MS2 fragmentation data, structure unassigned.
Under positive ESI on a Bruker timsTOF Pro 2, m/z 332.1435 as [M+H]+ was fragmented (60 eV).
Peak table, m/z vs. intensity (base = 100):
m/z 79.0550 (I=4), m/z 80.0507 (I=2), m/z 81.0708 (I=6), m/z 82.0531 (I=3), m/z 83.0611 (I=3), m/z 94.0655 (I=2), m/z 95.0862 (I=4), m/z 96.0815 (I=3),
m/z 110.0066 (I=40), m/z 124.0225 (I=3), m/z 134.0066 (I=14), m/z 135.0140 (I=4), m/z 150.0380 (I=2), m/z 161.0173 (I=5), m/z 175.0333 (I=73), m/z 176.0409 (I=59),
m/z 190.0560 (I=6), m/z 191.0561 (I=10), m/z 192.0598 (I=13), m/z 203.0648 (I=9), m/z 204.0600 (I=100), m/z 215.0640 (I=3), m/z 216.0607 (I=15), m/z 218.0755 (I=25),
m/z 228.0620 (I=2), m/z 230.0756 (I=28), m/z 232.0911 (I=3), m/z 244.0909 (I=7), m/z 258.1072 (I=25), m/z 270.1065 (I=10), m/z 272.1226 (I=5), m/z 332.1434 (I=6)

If [M+H]+ is correct, the neutral compound is 332.1435 - 1.0073 = 331.1362 Da.
Neutral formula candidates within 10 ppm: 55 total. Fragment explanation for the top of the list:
C8H23FN7O2PS +2.0 ppm, 86%
C11H20F3N3O5 +2.2 ppm, 84%
C17H21N3O2S +2.3 ppm, 97%
C14H19F2N3O4 +5.6 ppm, 85%
C10H18FN9OS +7.0 ppm, 100%
Tie-break: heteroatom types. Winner C17H21N3O2S (+2.3 ppm, RDBE 9); runner-up C10H18FN9OS needs more element kinds.
Main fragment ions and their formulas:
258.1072 C14H16N3S+, loss of C3H6O2 (methyl acetate or propionic acid)
230.0756 C12H12N3S+, loss of C5H10O2
204.0600 C10H10N3S+, loss of C7H12O2
176.0409 C9H8N2S+, loss of C8H14NO2
175.0333 C9H7N2S+, loss of C8H15NO2
The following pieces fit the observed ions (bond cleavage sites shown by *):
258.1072 *C1CCCN(c2cc(C)nc(-c3cccs3)n2)C1
176.0409 *c1cc(C)nc(-c2cccs2)n1
175.0333 *c1cc(C)nc(-c2cccs2)n1
The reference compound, Cc1cc(N2CCCC(CCC(=O)O)C2)nc(-c2cccs2)n1, has the formula C17H21N3O2S.
